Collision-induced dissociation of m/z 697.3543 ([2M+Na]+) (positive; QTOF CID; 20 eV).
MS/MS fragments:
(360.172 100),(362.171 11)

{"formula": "C17H27N3O2S"}
